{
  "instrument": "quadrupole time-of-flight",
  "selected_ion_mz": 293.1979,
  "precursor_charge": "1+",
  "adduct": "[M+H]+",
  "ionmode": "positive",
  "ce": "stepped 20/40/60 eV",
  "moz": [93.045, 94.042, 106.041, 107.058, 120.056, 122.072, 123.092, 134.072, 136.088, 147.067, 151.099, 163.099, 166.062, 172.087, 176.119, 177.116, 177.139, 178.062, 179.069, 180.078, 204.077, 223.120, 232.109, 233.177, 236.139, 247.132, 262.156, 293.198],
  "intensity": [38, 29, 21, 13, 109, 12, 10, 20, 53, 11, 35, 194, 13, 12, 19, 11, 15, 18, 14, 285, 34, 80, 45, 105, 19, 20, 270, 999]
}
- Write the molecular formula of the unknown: C15H24N4O2
- Predicted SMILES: COC(=O)c1nccc(N2CCN(C)C(C(C)(C)C)C2)n1
